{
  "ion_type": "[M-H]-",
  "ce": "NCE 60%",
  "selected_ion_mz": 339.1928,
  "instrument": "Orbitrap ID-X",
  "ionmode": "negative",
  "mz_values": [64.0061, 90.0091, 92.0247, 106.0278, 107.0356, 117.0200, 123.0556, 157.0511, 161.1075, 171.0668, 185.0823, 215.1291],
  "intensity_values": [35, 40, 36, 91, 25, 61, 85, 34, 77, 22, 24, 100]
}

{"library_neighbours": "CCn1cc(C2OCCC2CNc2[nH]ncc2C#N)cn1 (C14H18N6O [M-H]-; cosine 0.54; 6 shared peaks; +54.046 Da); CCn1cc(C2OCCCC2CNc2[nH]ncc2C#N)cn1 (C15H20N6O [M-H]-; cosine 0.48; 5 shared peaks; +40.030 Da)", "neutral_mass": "340.2012", "formula": "C18H24N6O", "fragments": "215.1291 C12H15N4-, 117.0200 C5HN4-, 106.0278 C4H2N4-, 92.0247 C4H2N3-, 90.0091 C4N3-", "rdbe": "10", "smiles": "CCCC(CCC)C(=O)Nc1c(C#N)cnn1-c1nc(C)cc(C)n1"}
